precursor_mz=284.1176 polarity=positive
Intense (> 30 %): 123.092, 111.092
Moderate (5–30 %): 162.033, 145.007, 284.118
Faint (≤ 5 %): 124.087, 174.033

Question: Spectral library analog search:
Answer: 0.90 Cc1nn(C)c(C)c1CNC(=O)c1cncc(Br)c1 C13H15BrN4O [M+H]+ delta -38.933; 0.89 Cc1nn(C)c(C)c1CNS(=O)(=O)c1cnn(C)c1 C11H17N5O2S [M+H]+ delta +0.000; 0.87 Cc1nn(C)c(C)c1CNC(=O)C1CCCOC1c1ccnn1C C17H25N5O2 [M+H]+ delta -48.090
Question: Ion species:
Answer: [M+H]+
Question: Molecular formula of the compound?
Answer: C11H17N5O2S
Question: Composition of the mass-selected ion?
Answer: C11H18N5O2S+
Question: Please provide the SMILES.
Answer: Cc1nn(C)c(C)c1CNS(=O)(=O)c1ccnn1C
Question: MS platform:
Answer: Orbitrap ID-X
Question: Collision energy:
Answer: NCE 30
